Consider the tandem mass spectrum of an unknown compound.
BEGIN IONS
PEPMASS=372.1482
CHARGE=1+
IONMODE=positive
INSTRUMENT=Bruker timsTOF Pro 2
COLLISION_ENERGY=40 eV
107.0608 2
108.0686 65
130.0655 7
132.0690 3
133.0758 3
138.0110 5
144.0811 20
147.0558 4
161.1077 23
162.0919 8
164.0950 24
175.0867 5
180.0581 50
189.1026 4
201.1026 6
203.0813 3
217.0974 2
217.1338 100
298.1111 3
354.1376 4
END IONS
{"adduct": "[M+H]+", "precursor_ion": "C20H23ClN3O2+", "fragments": "217.1338 C13H17N2O+; 201.1026 C12H13N2O+; 180.0581 C10H11ClN+; 162.0919 C10H12NO+; 161.1077 C10H13N2+; 144.0811 C10H10N+; 130.0655 C9H8N+; 108.0686 C6H8N2+", "formula": "C20H22ClN3O2", "groups": "amide, lactam, aniline nitrogen, benzene ring, aryl chloride", "smiles": "CCC(=O)Nc1ccc(NC2CCCN(c3ccccc3Cl)C2=O)cc1", "name": "N-(4-{[1-(2-chlorophenyl)-2-oxopiperidin-3-yl]amino}phenyl)propanamide"}
